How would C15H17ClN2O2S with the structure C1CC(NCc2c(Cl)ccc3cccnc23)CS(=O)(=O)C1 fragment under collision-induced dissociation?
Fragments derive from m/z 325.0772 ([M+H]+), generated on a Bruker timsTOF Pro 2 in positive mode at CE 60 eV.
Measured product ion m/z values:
mz           RA           Annotation
114.0467     6
140.0497     8            C10H6N+
141.0578     100          C10H7N+
176.0263     32           C10H7ClN+
CCS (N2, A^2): 169.8
